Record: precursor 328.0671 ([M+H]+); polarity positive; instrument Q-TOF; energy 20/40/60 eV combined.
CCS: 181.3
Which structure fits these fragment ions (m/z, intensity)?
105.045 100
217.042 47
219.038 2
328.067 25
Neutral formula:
C15H10FN5OS
Can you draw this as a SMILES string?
Fc1ccc(OCc2nn3c(-c4ccncc4)nnc3s2)cc1
